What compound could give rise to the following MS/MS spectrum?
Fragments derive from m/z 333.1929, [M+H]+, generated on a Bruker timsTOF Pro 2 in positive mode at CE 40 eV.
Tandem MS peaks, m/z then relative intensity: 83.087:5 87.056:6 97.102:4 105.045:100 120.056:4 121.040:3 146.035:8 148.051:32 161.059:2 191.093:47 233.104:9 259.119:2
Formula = C17H24N4O3
Smiles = CN(Cc1nc(-c2cccnc2)no1)C(=O)CC(O)CC(C)(C)C
